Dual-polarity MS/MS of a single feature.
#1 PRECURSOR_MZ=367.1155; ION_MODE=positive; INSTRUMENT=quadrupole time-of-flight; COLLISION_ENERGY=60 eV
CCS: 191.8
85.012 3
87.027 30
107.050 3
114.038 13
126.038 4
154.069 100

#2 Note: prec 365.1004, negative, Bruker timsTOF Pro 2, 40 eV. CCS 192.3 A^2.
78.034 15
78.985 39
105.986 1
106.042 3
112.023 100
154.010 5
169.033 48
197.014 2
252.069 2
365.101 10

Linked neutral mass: 366.1082 from 367.1155 as [M+H]+, 366.1077 from 365.1004 as [M-H]-
- Chemical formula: C17H22N2O3S2
- Main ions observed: from the [M-H]- precursor, 169.033 C8H9O2S-; 154.010 C7H6O2S-; 112.023 C5H6NS-; 78.985 CH3O2S-
- Assigned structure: O=C(NC(C)(C)c1nc(C)c(C)s1)c1cc(S(C)(=O)=O)ccc1C
